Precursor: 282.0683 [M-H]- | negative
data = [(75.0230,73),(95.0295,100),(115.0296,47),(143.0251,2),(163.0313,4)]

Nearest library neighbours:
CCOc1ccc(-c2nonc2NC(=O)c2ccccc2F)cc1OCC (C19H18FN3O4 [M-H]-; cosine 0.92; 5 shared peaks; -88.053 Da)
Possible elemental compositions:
C8H18N3O4PS (0.0 ppm), C15H10FN3O2 (-0.5 ppm), C18H9N3O (+3.6 ppm), C9H15ClFN3O4 (+7.3 ppm); 34 CHNOPSFCl formulas within 10 ppm
Neutral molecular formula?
C15H10FN3O2
Top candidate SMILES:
O=C(Nc1nonc1-c1ccccc1)c1ccccc1F
MS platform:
Bruker timsTOF Pro 2
Energy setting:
60 eV
CCS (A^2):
161.1
